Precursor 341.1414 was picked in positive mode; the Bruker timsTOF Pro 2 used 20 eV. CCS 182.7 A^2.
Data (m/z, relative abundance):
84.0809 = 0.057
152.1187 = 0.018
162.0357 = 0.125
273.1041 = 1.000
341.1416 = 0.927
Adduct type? [M+H]+
Theoretical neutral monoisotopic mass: 340.1336
Report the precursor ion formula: C18H18FN4O2+
Product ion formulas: 273.1041 C15H14FN2O2+; 162.0357 C9H5FNO+; 84.0809 C5H10N+
Composition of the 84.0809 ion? C5H10N+
Going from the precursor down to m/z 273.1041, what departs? C3H4N2
Informative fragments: 84.0809 = tetrahydropyridinium (piperidine type)
Which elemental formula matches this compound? C18H17FN4O2
How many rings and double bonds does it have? 12
Functional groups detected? amide; benzene ring; piperidine; pyrazole; aryl fluoride
Compound: 1-[3-(3-fluorophenyl)-1,2-oxazole-5-carbonyl]-3-(1H-pyrazol-1-yl)piperidine
Annotation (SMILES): O=C(c1cc(-c2cccc(F)c2)no1)N1CCCC(n2cccn2)C1
